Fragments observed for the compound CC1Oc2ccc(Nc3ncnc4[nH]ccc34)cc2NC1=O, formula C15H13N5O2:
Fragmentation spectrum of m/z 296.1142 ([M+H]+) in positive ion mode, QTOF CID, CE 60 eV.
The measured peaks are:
strong (>30%): 108.045 118.040 135.057 225.077
medium (5-30%): 80.050 91.030 93.045 95.061 120.047 123.056 134.058 170.072 185.083 195.067 197.082 224.092
CCS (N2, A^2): 173.9
